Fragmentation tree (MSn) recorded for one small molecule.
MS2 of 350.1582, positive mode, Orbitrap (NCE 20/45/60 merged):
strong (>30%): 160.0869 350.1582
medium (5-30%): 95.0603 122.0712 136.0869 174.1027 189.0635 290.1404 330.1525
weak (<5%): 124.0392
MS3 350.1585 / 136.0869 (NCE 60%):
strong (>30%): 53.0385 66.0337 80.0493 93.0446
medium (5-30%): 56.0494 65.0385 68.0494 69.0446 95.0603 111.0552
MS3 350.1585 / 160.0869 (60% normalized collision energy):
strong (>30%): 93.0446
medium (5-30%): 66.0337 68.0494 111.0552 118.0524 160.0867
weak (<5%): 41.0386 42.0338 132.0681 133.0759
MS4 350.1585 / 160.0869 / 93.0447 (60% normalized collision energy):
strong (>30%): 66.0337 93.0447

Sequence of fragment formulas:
C17H19F3N5+, minus C10H9F3N2 gives C7H10N3+
C17H19F3N5+, minus C8H9F3N2 gives C9H10N3+, minus C4H5N gives C5H5N2+
Adduct	[M+H]+
Formula	C17H18F3N5
Smiles	Cc1ccnc(N2CC3CN(c4ccc(C(F)(F)F)nc4)CC3C2)n1
